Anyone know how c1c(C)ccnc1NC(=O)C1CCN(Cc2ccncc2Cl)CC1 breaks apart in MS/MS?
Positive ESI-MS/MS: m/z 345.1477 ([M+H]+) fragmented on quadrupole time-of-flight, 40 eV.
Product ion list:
>30%	237.080 [C12H14ClN2O+] / 209.084 [C11H14ClN2+] / 109.076 [C6H9N2+]
5-30%	126.011 [C6H5ClN+] / 82.065 [C5H8N+] / 219.069 [C12H12ClN2+] / 93.058 [C6H7N+] / 185.107 [C12H13N2+] / 155.037 [C7H8ClN2+]
Collision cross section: 174.7
